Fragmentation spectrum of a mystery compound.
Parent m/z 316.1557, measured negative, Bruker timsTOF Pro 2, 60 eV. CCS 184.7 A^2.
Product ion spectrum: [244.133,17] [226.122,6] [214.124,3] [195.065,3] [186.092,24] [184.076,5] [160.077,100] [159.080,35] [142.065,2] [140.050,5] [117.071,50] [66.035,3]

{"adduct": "[M-H]-", "neutral_mass": "317.1627", "precursor_ion": "C18H22NO4-", "fragments": "160.077 C10H10NO-, 159.080 C11H11O-, 117.071 C9H9-", "formula": "C18H23NO4", "rdbe": "8", "groups": "carboxylic acid; amide; benzene ring", "smiles": "C(=O)(O)CCN(CC1CCCO1)C(=O)c1ccc2c(c1)CCC2"}
